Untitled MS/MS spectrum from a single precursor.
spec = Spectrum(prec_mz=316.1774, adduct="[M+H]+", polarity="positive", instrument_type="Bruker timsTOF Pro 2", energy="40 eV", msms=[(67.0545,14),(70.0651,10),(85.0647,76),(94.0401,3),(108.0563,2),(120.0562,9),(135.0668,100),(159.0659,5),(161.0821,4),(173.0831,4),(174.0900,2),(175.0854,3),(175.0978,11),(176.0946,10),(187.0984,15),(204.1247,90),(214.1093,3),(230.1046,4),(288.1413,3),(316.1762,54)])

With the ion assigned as [M+H]+, the free molecule has mass 316.1774 - 1.0073 = 315.1701.
24 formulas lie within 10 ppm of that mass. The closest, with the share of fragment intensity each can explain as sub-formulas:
C16H21N5O2 +1.9 ppm, 99%
C14H26N3O3P -3.3 ppm, 96%
C15H25NO6 +6.1 ppm, 95%
Best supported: C16H21N5O2, mass error +1.9 ppm, RDBE 9.
Assigned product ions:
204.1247 C10H14N5+, loss of C6H8O2
187.0984 C10H11N4+, loss of C6H11NO2
176.0946 C8H10N5+, loss of C8H12O2
175.0978 C9H11N4+, loss of C7H11NO2
135.0668 C6H7N4+, loss of C10H15NO2
120.0562 C6H6N3+, loss of C10H16N2O2
85.0647 C5H9O+, loss of C11H13N5O
70.0651 C4H8N+, loss of C12H14N4O2; pyrrolinium (proline/pyrrolidine immonium)
67.0545 C5H7+, loss of C11H15N5O2
Which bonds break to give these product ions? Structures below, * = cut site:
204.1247 *N1CCC(Nc2ccc3nccn3n2)C1
187.0984 *CCC(C*)Nc1ccc2nccn2n1
135.0668 *Nc1ccc2nccn2n1
120.0562 *c1ccc2nccn2n1
Identified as O=C(C1CCCCO1)N1CCC(Nc2ccc3nccn3n2)C1 (molecular formula C16H21N5O2).
